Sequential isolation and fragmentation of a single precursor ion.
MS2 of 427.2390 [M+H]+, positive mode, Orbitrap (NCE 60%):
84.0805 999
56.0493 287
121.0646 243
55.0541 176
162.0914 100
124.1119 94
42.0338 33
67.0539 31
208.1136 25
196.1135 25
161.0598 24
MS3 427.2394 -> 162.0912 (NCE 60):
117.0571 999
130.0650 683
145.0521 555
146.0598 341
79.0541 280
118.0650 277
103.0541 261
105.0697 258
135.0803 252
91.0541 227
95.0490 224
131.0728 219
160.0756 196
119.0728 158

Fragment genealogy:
C25H32FN2O3+ -(C15H20FNO2)-> C10H12NO+
{"formula": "C25H31FN2O3", "smiles": "COc1cccc(CC(=O)N2CCC(N3CCC(Oc4ccccc4F)CC3)CC2)c1"}
